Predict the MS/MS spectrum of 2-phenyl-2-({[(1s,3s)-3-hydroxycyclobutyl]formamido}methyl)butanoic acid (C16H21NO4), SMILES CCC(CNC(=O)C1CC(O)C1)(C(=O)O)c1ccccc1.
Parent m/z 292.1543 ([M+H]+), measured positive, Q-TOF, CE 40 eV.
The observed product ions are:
strong (>30%): 148.1130 131.0863 91.0551
medium (5-30%): 174.0919 156.0812 129.0707 99.0448 98.0608
weak (<5%): 228.1382 158.0972 146.0966 119.0860 119.0739 116.0628 106.0659 81.0345
CCS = 165.4
